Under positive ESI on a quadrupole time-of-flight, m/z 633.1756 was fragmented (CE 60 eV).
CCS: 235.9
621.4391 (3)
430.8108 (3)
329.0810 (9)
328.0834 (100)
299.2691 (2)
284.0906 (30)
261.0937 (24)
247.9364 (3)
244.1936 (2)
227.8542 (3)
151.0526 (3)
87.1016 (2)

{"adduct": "[2M+Na]+", "formula": "C12H19NO6S", "precursor_ion": "C24H38N2NaO12S2+", "fragments": "328.0834 C12H19NNaO6S+", "smiles": "COC1CS(=O)(=O)CC1NC(=O)C1(C(=O)O)CC1(C)C"}
